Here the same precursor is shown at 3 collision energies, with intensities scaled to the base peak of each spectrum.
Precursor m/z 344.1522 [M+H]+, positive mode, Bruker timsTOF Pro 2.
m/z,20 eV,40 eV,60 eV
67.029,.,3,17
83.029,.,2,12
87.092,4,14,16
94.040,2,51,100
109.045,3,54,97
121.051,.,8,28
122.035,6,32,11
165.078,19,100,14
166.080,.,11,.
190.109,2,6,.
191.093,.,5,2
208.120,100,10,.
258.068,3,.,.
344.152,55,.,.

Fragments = 122.035 C5H4N3O+, 121.051 C5H5N4+, 109.045 C7H6F+, 94.040 C4H4N3+, 87.092 C4H11N2+
Formula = C17H18FN5O2
Smiles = c1cc(F)ccc1CC(=O)N1CCN(C(=O)c2nccnc2N)CC1
